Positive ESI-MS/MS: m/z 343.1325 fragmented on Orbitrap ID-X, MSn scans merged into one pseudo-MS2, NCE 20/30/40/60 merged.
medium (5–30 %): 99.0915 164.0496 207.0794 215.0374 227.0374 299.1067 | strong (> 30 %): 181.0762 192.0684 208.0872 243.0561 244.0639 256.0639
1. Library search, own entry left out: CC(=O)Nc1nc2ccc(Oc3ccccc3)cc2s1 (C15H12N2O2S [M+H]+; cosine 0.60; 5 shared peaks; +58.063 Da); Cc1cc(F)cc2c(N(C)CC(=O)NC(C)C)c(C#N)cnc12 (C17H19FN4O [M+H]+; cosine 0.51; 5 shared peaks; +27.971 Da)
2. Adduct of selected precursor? [M+H]+
3. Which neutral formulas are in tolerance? C15H19F5O3 (-0.6 ppm), C11H18F4N6S (+0.7 ppm), C18H19ClN4O (+1.4 ppm), C9H20F5N4O2P (+2.4 ppm), C16H24ClN2O2P (-3.4 ppm); 39 CHNOPSFCl formulas within 5 ppm
4. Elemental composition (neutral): C18H19ClN4O
5. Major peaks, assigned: 256.0639 C14H11ClN3+; 244.0639 C13H11ClN3+; 227.0374 C13H8ClN2+; 215.0374 C12H8ClN2+; 208.0872 C13H10N3+; 192.0684 C13H8N2+; 181.0762 C12H9N2+; 99.0915 C5H11N2+
6. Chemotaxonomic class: Benzodiazepines / Dibenzodiazepines
7. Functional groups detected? aniline nitrogen; benzene ring; piperazine; aryl chloride
8. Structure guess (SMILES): C[N+]1([O-])CCN(C2=Nc3cc(Cl)ccc3Nc3ccccc32)CC1
9. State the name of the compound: Clozapine N-oxide
